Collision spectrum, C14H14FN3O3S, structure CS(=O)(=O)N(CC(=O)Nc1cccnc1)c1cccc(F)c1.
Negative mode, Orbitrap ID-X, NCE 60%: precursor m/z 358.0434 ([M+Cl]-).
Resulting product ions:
**large** 93.0453,244.0892
**medium** 63.9619,78.9854,95.0298,110.0407,150.0356
**small** 41.9980,60.9748,187.0676,228.0139,242.0730
